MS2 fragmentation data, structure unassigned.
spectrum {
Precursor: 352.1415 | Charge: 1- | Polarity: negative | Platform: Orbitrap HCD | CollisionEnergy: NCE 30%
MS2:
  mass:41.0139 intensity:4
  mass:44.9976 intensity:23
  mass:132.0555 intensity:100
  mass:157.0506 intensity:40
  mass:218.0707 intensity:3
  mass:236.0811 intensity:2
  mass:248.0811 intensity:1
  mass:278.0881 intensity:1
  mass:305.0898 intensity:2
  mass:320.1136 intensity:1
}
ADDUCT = [M-H]-
FORMULA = C18H19N5O3
SMILES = COc1cc(OC)c(C2N=C(N)Nc3nc4ccccc4n32)cc1OC
